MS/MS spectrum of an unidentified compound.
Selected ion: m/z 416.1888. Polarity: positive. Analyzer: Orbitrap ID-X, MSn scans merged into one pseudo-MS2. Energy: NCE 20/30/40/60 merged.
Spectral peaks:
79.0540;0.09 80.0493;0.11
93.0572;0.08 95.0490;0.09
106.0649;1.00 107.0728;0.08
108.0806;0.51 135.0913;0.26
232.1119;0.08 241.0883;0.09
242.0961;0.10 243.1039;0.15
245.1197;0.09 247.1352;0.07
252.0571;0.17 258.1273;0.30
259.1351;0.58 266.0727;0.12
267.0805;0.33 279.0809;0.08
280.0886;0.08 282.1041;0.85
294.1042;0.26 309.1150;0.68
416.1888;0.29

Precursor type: [M+H]+. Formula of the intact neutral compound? C26H26ClN3. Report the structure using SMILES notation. Cc1cncc(CN2CCC(=C3c4ccc(Cl)cc4CCc4cccnc43)CC2)c1. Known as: Rupatadine.
